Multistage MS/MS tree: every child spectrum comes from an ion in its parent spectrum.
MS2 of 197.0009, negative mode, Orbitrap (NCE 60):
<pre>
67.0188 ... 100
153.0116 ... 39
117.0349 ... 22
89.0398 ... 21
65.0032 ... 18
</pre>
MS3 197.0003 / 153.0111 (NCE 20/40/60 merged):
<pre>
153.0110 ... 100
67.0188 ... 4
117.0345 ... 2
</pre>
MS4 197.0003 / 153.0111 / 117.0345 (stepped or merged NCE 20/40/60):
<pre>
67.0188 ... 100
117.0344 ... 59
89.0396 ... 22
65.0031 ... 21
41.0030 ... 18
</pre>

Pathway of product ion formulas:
C9H6ClO3-, minus CO2 gives C8H6ClO-, minus ClH gives C8H5O-
{"adduct": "[M-H]-", "formula": "C9H7ClO3", "smiles": "O=C(O)C1Cc2cc(Cl)ccc2O1"}
